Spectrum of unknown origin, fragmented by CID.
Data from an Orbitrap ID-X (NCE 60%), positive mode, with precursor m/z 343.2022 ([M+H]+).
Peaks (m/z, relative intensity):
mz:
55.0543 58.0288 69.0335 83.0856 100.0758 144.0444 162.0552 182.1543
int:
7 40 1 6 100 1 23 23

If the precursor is [M+H]+, then M = 343.2022 - 1.0073 = 342.1949 Da.
With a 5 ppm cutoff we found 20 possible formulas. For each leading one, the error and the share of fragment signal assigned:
C13H26N8OS -0.3 ppm, 99%
C20H26N2O3 +1.7 ppm, 100%
C15H27ClN6O +4.2 ppm, 99%
Tied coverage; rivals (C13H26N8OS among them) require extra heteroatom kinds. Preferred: C20H26N2O3, +1.7 ppm, RDBE 9.
Identify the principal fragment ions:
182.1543 C11H20NO+, loss of C9H7NO2
162.0552 C9H8NO2+, loss of C11H19NO
100.0758 C5H10NO+, loss of C15H17NO2
58.0288 C2H4NO+, loss of C18H23NO2
55.0543 C4H7+, loss of C16H20N2O3
Annotation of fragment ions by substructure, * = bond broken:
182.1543 *CCCC(=O)N(C)C1CCCCC1
162.0552 *Oc1ccc2[nH]c(=O)ccc2c1
100.0758 *CCCC(=O)N(*)C
58.0288 *C(=O)N(*)C
So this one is cilostamide, C20H26N2O3, with SMILES CN(C(=O)CCCOc1ccc2[nH]c(=O)ccc2c1)C1CCCCC1.
